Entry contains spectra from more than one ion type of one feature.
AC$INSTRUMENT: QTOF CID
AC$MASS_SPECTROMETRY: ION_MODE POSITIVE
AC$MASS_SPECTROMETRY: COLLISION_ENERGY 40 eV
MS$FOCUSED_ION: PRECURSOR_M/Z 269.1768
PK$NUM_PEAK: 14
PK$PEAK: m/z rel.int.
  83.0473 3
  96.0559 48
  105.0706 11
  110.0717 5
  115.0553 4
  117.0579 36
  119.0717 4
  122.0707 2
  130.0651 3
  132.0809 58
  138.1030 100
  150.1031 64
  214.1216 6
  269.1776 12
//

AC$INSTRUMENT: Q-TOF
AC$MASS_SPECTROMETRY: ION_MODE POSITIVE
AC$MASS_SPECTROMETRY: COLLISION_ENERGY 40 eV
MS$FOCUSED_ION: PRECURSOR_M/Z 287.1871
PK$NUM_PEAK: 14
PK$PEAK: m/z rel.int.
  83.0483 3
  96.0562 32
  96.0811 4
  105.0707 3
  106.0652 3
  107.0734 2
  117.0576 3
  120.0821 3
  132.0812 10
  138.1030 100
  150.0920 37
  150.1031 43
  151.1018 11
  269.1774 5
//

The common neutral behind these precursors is 286.1801 from 269.1768 as [M+H-H2O]+, 286.1798 from 287.1871 as [M+H]+.
formula: C16H22N4O
fragments: from the [M+H-H2O]+ precursor, 150.1031 C8H12N3+; 138.1030 C7H12N3+; 132.0809 C9H10N+; 117.0579 C8H7N+; 96.0559 C4H6N3+
smiles: Cc1ccc(CO)cc1NCc1nnc2n1CCCCC2
